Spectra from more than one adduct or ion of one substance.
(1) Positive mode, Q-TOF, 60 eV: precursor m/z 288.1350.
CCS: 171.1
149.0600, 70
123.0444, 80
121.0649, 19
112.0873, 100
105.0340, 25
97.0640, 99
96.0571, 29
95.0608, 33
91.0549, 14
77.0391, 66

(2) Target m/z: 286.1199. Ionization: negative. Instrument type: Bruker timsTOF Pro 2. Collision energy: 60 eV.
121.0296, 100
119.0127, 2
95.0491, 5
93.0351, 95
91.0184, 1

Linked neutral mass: 287.1277 from 288.1350 as [M+H]+, 287.1272 from 286.1199 as [M-H]-
Neutral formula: C15H17N3O3
Annotate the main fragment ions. from the [M-H]- precursor, 121.0296 C7H5O2-; 95.0491 C6H7O-; 93.0351 C6H5O-
Proposed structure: Cc1cc(NC(=O)Cc2ccc3c(c2)OCCO3)n(C)n1
